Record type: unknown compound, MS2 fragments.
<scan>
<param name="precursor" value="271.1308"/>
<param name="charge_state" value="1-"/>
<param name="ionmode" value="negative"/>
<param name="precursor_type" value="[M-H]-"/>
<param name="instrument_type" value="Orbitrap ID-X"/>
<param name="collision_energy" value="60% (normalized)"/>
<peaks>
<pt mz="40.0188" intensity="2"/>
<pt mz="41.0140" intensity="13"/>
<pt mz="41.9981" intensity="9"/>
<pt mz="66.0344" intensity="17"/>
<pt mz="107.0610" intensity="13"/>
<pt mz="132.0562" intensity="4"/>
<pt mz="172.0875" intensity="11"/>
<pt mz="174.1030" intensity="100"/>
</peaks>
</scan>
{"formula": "C13H16N6O", "groups": "aniline nitrogen; pyrimidine", "smiles": "O=c1[nH]nc(CNc2nc(C3CC3)nc3c2CCC3)[nH]1"}
